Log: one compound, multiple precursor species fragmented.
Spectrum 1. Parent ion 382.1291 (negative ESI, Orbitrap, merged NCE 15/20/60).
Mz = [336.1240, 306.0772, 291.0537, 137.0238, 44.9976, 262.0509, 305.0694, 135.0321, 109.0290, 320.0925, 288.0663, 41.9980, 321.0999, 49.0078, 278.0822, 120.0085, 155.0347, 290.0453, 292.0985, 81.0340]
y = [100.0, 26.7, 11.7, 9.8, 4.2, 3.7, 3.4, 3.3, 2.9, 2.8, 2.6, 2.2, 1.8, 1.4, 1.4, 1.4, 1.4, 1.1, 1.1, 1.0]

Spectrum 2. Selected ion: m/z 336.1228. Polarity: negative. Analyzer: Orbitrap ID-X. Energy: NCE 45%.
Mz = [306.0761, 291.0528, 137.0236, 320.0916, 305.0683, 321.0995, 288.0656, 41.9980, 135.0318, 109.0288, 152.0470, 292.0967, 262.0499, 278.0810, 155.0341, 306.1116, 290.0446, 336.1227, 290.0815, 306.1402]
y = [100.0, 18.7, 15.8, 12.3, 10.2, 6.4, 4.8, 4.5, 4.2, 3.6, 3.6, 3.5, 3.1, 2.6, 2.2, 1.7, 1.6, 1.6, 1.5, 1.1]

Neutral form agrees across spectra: 337.1309 from 382.1291 as [M+HCOO]-; 337.1301 from 336.1228 as [M-H]-.
FORMULA	C20H19NO4
FRAGMENTS	from the [M-H]- precursor, 321.0995 C19H15NO4-, 320.0916 C19H14NO4-, 306.0761 C18H12NO4-, 305.0683 C18H11NO4-, 288.0656 C18H10NO3-
SMILES	COc1cc(C(=O)Nc2ccc3ccccc3c2)cc(OC)c1OC
NAME	3,4,5-trimethoxy-N-(2-naphthyl)benzamide
